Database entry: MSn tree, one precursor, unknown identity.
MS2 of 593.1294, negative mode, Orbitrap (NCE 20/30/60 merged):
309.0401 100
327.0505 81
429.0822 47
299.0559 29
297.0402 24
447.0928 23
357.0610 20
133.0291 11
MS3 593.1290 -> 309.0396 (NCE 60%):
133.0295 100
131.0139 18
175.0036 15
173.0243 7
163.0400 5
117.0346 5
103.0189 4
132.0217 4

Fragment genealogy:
C30H25O13- -(C13H16O7)-> C17H9O6-
How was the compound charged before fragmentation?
[M-H]-
Formula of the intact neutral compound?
C30H26O13
Metabolite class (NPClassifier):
Shikimates and Phenylpropanoids / Flavonoids / Flavones
Putative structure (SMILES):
c1cc(C=CC(=O)OC2C(c3c(O)cc(O)c4c(=O)cc(-c5ccc(O)c(O)c5)oc34)OC(CO)C(O)C2O)ccc1O
Q: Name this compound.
Orientin-2''-O-p-trans-coumarate
Which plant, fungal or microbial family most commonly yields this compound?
Fabaceae
